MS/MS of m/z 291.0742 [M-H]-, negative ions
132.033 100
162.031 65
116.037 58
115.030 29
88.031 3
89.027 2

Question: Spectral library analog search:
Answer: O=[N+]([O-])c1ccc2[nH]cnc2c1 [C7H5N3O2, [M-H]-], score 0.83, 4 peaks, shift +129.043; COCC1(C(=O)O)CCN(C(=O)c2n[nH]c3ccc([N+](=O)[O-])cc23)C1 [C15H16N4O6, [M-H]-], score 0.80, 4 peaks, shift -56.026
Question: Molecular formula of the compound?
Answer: C12H12N4O5
Question: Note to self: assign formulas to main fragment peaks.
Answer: 162.031 C7H4N3O2-, 132.033 C7H4N2O-, 115.030 C7H3N2-
Question: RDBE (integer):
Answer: 9
Question: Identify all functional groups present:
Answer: carboxylic acid; amide; nitro; benzene ring; pyrazole
Question: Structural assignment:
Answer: CC(CC(=O)O)NC(=O)c1n[nH]c2ccc([N+](=O)[O-])cc12
Question: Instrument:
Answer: Bruker timsTOF Pro 2
Question: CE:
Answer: 60 eV
